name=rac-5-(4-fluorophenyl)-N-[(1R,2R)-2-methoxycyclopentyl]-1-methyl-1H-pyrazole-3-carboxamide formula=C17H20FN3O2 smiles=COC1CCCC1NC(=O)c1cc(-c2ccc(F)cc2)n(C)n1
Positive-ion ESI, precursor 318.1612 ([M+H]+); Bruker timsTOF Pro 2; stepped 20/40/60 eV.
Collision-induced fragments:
- Big peaks: 203.0629 [C11H8FN2O+],286.1359 [C16H17FN3O+]
- Mid-size peaks: 134.0404,220.0887 [C11H11FN3O+]
- Small peaks: 107.0295,202.0788 [C11H9FN3+],318.1623 [C17H21FN3O2+]
CCS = 177.7
